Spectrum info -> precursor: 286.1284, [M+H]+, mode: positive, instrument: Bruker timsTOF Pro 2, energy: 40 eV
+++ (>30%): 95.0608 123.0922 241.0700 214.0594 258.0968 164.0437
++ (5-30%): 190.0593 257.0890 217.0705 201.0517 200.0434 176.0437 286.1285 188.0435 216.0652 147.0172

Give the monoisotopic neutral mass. 285.1201. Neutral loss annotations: C2H4 (ethylene) to 258.0968. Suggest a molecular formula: C12H14F3N5. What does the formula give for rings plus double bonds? 7. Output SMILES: C(C)n1nc(C)c(Nc2nccc(C(F)(F)F)n2)c1C.
